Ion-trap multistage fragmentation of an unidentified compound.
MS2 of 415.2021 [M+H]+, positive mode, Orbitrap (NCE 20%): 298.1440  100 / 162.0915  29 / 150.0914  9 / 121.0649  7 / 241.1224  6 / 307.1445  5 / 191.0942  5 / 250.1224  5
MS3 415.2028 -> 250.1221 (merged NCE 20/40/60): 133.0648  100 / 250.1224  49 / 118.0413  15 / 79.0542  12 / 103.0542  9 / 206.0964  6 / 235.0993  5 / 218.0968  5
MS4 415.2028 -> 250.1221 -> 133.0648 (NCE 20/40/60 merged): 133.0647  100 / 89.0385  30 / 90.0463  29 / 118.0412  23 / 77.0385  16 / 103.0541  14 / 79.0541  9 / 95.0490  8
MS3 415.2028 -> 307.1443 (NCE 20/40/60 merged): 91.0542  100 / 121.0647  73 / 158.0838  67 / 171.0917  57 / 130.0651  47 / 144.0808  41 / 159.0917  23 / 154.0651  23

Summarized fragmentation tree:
C26H27N2O3+ -(C9H11NO2)-> C17H16NO+ -(C8H7N)-> C9H9O+
C26H27N2O3+ -(C7H8O)-> C19H19N2O2+
- Formula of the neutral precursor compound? C26H26N2O3
- Which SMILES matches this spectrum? N(CC(c1ccc(OC)cc1)c1c[nH]c2ccccc12)C(=O)COc1ccccc1C
